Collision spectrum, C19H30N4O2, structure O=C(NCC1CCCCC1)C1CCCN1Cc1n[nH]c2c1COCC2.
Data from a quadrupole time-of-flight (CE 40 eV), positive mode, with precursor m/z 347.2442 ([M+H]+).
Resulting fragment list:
Mz 70.0662 Int 11 = C4H8N+ / Mz 107.0612 Int 8 = C6H7N2+ / Mz 110.0606 Int 4 = C6H8NO+ / Mz 137.0716 Int 89 = C7H9N2O+ / Mz 139.0875 Int 7 = C7H11N2O+ / Mz 206.1296 Int 100 = C11H16N3O+ / Mz 209.1656 Int 7 = C12H21N2O+ / Mz 211.1809 Int 6 = C12H23N2O+
CCS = 189.3
